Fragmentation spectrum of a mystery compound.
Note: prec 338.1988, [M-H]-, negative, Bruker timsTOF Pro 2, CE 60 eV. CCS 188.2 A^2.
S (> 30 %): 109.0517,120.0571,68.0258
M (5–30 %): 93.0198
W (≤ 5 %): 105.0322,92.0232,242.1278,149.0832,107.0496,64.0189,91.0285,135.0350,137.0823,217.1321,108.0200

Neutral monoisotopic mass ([M-H]-): 338.1988 + 1.0073 = 339.2061 Da
A 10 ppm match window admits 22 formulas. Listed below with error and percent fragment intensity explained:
C19H25N5O +0.5 ppm, 98%
C16H26FN5O2 -2.9 ppm, 98%
C18H29NO5 +4.4 ppm, 96%
C16H29N5OS -9.4 ppm, 98%
Result: C19H25N5O (+0.5 ppm, RDBE 10). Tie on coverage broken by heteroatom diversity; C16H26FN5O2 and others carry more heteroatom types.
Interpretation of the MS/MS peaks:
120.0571 C6H6N3-, loss of C13H18N2O
109.0517 C4H5N4-, loss of C15H19NO
93.0198 C3HN4-, loss of C16H23NO
68.0258 C2H2N3-, loss of C17H22N2O
Structural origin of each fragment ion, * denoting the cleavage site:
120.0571 *C1(c2nnc[nH]2)CCC1
68.0258 *c1nnc[nH]1
Confirmed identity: (3S,4S)-1-benzyl-4-methyl-N-[1-(4H-1,2,4-triazol-3-yl)cyclobutyl]pyrrolidine-3-carboxamide, C19H25N5O, CC1CN(Cc2ccccc2)CC1C(=O)NC1(c2nnc[nH]2)CCC1
